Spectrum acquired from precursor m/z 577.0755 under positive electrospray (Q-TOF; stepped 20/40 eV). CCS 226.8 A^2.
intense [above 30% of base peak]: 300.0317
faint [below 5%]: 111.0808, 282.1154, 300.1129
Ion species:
[2M+Na]+
Formula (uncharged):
C10H12FNO5S
Please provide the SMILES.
Cc1cc(S(=O)(=O)NC(CO)C(=O)O)ccc1F
